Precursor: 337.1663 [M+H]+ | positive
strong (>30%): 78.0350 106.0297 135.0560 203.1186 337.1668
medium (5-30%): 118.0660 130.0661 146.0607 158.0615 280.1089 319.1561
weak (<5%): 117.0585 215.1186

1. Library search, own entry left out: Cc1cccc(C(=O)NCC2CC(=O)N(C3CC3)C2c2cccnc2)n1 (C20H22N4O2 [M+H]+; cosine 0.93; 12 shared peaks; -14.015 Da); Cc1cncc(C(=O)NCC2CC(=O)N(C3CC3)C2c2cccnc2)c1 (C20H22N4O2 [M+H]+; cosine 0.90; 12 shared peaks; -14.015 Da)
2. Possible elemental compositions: C19H20N4O2 (+1.2 ppm), C9H18F2N10O2 (+2.4 ppm), C9H21FN10OS (-4.3 ppm), C16H26F2O3S (+5.8 ppm), C11H25ClN8S (-6.3 ppm); 45 CHNOPSFCl formulas within 10 ppm
3. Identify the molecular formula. C19H20N4O2
4. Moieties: amide; lactam; pyridine
5. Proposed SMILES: O=C(NCC1CC(=O)N(C2CC2)C1c1cccnc1)c1ccccn1
6. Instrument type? Bruker timsTOF Pro 2
7. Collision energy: 20/40/60 eV combined
8. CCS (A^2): 184.9
